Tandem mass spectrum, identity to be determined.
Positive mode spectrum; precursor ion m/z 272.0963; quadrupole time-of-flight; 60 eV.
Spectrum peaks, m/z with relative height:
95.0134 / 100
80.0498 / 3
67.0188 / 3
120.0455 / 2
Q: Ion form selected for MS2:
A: [M+H]+
Q: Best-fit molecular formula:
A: C12H17NO4S
Q: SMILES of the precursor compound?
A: CCCN(C(=O)c1ccoc1)C1CCS(=O)(=O)C1
